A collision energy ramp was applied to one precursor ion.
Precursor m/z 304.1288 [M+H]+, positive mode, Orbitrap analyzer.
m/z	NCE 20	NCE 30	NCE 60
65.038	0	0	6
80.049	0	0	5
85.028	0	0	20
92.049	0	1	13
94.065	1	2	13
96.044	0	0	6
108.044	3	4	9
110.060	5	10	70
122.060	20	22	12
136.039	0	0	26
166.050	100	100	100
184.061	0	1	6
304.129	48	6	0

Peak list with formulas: 166.050 C8H8NO3+; 136.039 C7H6NO2+; 122.060 C7H8NO+; 110.060 C6H8NO+; 94.065 C6H8N+; 92.049 C6H6N+. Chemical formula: C15H17N3O4. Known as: 2,6-DIMETHOXY-N-[(2-METHOXYPYRIDIN-3-YL)METHYL]PYRIDINE-3-CARBOXAMIDE. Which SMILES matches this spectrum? COc1ccc(C(=O)NCc2cccnc2OC)c(OC)n1.
